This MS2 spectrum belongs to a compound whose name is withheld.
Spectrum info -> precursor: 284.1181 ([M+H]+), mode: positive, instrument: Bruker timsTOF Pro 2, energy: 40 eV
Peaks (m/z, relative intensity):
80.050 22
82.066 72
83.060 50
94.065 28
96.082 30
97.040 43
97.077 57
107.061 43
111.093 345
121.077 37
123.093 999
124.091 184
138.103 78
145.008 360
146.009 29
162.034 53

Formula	C11H17N5O2S
Smiles	Cc1nn(C)c(C)c1CNS(=O)(=O)c1cnn(C)c1
